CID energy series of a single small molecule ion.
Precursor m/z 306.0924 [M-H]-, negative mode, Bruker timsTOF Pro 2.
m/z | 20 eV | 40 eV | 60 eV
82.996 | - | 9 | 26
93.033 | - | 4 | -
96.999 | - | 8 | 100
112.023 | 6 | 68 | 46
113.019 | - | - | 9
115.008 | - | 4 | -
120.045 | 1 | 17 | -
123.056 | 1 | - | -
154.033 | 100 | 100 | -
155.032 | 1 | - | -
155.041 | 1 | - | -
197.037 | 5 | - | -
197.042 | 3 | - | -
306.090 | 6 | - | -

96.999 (C4H3NS-) becomes the base peak at high energy, while 154.033 (C7H8NOS-) holds that role at low energy.
formula	C14H17N3O3S
smiles	CC(=O)NCc1ccc(C(=O)NCc2c(C)noc2C)s1
name	N-[(3,5-dimethyl-1,2-oxazol-4-yl)methyl]-5-(acetamidomethyl)thiophene-2-carboxamide
